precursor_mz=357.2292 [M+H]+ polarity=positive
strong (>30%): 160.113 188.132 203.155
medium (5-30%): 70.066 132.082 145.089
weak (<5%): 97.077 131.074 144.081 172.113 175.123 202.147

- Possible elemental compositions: C17H29FN4O3 (-1.3 ppm), C20H28N4O2 (+2.0 ppm), C19H33ClN2O2 (-3.2 ppm), C12H32N6O4S (+3.8 ppm), C15H29ClN8 (+4.4 ppm); 35 CHNOPSFCl formulas within 10 ppm
- Which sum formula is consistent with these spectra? C20H28N4O2
- Output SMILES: Cc1ccc(C)c(N2CCN(Cc3nnc(C4CCCOC4)o3)CC2)c1
- Compound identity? 1-(2,5-dimethylphenyl)-4-{[5-(oxan-3-yl)-1,3,4-oxadiazol-2-yl]methyl}piperazine
- MS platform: Bruker timsTOF Pro 2
- Which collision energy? 40 eV
- Collision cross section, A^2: 190.2
